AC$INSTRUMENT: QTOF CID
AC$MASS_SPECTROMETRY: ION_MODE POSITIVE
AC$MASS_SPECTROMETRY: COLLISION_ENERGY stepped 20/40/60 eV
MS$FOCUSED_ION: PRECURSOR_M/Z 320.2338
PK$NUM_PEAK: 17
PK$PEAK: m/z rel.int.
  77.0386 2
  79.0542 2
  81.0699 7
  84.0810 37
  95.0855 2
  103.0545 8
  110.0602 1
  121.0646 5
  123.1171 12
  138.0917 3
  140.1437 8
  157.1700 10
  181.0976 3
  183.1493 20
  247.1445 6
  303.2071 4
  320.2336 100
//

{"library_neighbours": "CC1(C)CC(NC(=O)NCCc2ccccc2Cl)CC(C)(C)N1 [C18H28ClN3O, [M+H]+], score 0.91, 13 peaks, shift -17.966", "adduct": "[M+H]+", "candidate_formulas": "C18H29N3O2 (+1.7 ppm), C15H30FN3O3 (-1.9 ppm), C15H33N3O2S (-8.8 ppm), C16H28F3N3 (+9.4 ppm); 10 CHNOPSFCl formulas within 10 ppm", "formula": "C18H29N3O2", "diagnostic_ions": "84.0810 = tetrahydropyridinium (piperidine type)", "smiles": "CC1(C)CC(NC(=O)NC(CO)c2ccccc2)CC(C)(C)N1"}
